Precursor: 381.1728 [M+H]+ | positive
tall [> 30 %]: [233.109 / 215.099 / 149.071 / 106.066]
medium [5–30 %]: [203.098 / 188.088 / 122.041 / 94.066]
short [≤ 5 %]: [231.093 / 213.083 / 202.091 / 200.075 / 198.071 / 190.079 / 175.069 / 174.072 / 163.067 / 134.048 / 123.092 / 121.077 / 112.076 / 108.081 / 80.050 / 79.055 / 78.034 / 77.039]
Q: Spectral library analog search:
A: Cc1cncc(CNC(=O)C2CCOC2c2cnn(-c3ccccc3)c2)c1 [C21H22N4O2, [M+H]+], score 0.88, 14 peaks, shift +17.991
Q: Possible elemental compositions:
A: C15H27Cl2FN6 (-0.8 ppm), C17H30Cl2F4 (-1.4 ppm), C21H21FN4O2 (+1.8 ppm), C16H28O10 (-7.2 ppm); 96 CHNOPSFCl formulas within 10 ppm
Q: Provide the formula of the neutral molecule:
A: C21H21FN4O2
Q: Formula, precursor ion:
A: C21H22FN4O2+
Q: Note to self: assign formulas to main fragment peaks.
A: 233.109 C13H14FN2O+, 215.099 C13H12FN2+, 203.098 C12H12FN2+, 149.071 C8H9N2O+, 106.066 C7H8N+
Q: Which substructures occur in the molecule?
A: amide, benzene ring, pyridine, pyrazole, aryl fluoride
Q: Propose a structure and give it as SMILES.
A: c1cccc(-n2cc(C3OCCC3C(=O)NC(C)c3cccnc3)cn2)c1F
Q: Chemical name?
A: (2S,3S)-2-[1-(2-fluorophenyl)-1H-pyrazol-4-yl]-N-[1-(pyridin-3-yl)ethyl]oxolane-3-carboxamide
Q: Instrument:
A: Bruker timsTOF Pro 2
Q: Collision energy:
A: 40 eV
Q: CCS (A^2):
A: 186.0
